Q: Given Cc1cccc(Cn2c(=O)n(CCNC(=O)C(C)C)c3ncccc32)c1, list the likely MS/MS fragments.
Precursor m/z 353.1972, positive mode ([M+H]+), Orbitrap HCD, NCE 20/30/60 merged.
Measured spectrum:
353.197:52, 283.155:41, 266.128:45, 240.113:8, 114.091:39, 105.070:100, 44.049:2, 43.054:6, 41.038:4
